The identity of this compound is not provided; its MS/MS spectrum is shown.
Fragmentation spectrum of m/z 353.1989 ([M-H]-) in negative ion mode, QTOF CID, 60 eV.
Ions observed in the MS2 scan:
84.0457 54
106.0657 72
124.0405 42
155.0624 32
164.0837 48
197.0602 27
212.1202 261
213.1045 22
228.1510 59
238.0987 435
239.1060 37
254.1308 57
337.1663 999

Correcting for [M-H]-, the parent compound comes out at 353.1989 + 1.0073 = 354.2062 Da.
41 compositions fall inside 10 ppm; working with C20H26N4O2 (+1.7 ppm; RDBE 10).
MS2 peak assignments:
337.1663 C19H21N4O2-, loss of CH4
238.0987 C14H12N3O-, loss of C6H13NO
228.1510 C14H18N3-, loss of C6H7NO2
212.1202 C13H14N3-, loss of C7H11NO2
106.0657 C7H8N-, loss of C13H17N3O2
Answer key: N-[3-tert-butyl-1-(4-methylphenyl)-1H-pyrazol-5-yl]-2-(2-oxopyrrolidin-1-yl)acetamide (C20H26N4O2); SMILES Cc1ccc(-n2nc(C(C)(C)C)cc2NC(=O)CN2CCCC2=O)cc1
Remember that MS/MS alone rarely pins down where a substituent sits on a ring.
